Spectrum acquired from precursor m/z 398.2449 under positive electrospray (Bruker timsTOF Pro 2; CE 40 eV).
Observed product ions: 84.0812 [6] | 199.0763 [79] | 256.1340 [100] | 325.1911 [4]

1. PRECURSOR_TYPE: [M+H]+
2. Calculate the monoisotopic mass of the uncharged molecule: 397.2365
3. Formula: C23H31N3O3
4. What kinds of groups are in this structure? amide, tertiary amine, benzene ring, pyrrolidine, furan
5. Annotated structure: Cc1oc(-c2ccccc2)c(C(=O)NCCCN2CCCC2C(=O)N(C)C)c1C
